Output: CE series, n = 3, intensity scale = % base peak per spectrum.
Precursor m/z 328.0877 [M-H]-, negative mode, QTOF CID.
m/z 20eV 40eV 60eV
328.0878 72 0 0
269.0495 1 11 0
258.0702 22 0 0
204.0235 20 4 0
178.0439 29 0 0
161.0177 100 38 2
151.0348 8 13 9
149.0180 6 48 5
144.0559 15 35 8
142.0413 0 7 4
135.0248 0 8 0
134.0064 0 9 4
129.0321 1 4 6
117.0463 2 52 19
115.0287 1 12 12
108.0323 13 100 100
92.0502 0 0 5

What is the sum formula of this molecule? C15H15N5O2S. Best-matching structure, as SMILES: COc1ccc(NC(=O)Nc2sc3c(c2C#N)CCNC3)cn1.
